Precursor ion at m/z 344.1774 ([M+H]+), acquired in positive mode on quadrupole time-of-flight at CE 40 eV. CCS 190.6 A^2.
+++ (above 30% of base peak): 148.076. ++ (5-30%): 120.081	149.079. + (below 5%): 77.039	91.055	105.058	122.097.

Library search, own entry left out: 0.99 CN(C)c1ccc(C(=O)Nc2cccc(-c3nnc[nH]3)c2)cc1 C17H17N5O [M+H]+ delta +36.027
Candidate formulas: C11H24ClF2N7O (+0.7 ppm), C19H22FN3O2 (+1.5 ppm), C13H27ClFN3O4 (+7.9 ppm), C9H26ClN9OS (+9.2 ppm); 44 CHNOPSFCl formulas within 10 ppm
Formula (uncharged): C19H22FN3O2
Structure, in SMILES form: CN(C)c1ccc(C(=O)Nc2cc(F)cc(N3CCOCC3)c2)cc1
